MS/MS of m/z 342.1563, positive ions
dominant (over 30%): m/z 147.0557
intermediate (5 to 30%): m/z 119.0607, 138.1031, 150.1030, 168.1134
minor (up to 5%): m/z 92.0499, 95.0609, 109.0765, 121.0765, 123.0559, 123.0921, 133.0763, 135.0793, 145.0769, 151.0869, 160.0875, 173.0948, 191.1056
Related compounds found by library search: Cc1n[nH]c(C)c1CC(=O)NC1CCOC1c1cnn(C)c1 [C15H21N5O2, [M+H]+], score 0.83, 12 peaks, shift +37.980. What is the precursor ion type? [M+H]+. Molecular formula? C17H19N5O3. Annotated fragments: 168.1134 C8H14N3O+, 150.1030 C8H12N3+, 147.0557 C8H7N2O+, 138.1031 C7H12N3+, 133.0763 C8H9N2+, 123.0921 C7H11N2+, 123.0559 C6H7N2O+, 119.0607 C7H7N2+. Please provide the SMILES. N(C(=O)Cn1c(=O)[nH]c2ccccc21)C1CCOC1c1ccnn1C. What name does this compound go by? N-[(2S,3S)-2-(1-methyl-1H-pyrazol-5-yl)oxolan-3-yl]-2-(2-oxo-2,3-dihydro-1H-1,3-benzodiazol-1-yl)acetamide. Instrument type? Bruker timsTOF Pro 2. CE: 40 eV. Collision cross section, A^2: 179.3.
